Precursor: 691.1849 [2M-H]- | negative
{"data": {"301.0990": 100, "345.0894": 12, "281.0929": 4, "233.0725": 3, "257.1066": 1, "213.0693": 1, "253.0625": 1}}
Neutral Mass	346.0965
Formula	C17H15FN2O5
Precursor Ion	C34H29F2N4O10-
Fragments	345.0894 C17H14FN2O5-, 301.0990 C16H14FN2O3-, 281.0929 C16H13N2O3-, 233.0725 C15H9N2O-
Groups	carboxylic acid; amide; lactam; benzene ring; furan; aryl fluoride
Smiles	O=C(O)c1ccc(C(=O)NC2CCCN(c3ccccc3F)C2=O)o1
Instrument	Bruker timsTOF Pro 2
Collision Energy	40 eV
Ccs	258.0
